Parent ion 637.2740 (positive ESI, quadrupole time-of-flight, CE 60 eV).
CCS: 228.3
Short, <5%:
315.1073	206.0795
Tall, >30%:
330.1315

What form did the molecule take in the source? [2M+Na]+. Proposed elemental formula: C16H21NO5. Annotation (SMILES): COc1ccccc1OCCC(=O)N1CCCC(C(=O)O)C1.
